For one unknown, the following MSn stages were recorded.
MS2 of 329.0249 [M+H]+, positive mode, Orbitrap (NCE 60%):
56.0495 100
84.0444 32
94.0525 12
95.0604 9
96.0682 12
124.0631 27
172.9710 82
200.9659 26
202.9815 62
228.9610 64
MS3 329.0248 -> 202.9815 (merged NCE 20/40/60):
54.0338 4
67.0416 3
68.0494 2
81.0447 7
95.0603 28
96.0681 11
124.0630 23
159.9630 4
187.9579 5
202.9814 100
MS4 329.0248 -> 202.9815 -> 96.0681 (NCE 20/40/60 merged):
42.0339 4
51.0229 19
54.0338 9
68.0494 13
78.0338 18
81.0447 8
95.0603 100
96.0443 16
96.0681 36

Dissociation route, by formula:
C11H14BrN4O3+ -(C5H6N2O2)-> C6H8BrN2O+ -(CBrO)-> C5H8N2+
Determine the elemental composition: C11H13BrN4O3. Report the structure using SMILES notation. Cn1cc(Br)cc(NC(=O)NC2(C(N)=O)CC2)c1=O.
